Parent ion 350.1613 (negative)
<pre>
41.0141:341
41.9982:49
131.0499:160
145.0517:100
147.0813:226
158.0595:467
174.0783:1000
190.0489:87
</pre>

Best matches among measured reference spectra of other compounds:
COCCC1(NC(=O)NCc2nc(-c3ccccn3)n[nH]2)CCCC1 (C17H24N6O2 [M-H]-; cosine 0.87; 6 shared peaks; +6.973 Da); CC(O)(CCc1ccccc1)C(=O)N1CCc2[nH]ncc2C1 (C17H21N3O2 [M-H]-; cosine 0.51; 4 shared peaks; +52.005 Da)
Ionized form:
[M-H]-
Molecular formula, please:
C19H21N5O2
Structure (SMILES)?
[nH]1nc(-c2ccccn2)nc1CNC(=O)C(C)(O)CCc1ccccc1
Instrument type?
Orbitrap ID-X
Collision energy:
60% (normalized)
